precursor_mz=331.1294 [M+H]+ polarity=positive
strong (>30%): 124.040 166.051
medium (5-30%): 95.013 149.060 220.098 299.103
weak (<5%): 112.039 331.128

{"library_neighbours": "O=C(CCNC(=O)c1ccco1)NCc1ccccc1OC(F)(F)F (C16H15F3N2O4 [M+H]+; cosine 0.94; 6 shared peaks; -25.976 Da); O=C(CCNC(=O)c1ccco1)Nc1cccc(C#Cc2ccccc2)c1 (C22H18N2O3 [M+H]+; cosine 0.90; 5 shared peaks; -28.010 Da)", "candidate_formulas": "C10H24ClN4O4P (-0.7 ppm), C13H14F4N6 (+1.6 ppm), C17H18N2O5 (+1.7 ppm), C17H21ClF2O2 (+7.0 ppm), C10H23FN4O3S2 (+7.8 ppm); 64 CHNOPSFCl formulas within 10 ppm", "formula": "C17H18N2O5", "groups": "ester, amide, methoxy, benzene ring, furan", "smiles": "COC(=O)c1ccc(CNC(=O)CCNC(=O)c2ccco2)cc1", "name": "methyl 4-({3-[(furan-2-yl)formamido]propanamido}methyl)benzoate", "instrument": "Bruker timsTOF Pro 2", "collision_energy": "20 eV", "ccs": "185.3"}
